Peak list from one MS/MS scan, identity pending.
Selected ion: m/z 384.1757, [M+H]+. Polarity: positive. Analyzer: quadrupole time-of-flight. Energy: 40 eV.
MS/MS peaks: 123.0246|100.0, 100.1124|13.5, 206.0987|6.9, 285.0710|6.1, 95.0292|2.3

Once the [M+H]+ adduct is accounted for, M = 384.1757 - 1.0073 = 383.1684 Da.
Accurate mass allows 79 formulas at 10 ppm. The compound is C18H26FN3O3S (+1.4 ppm, 7 rings plus double bonds).
Annotated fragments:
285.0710 C12H14FN2O3S+, loss of C6H13N
206.0987 C12H13FNO+, loss of C6H14N2O2S
123.0246 C7H4FO+, loss of C11H23N3O2S
100.1124 C6H14N+, loss of C12H13FN2O3S
Final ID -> c1cccc(C(=O)N2CCC(NS(=O)(=O)N3CCCCC3C)CC2)c1F | C18H26FN3O3S
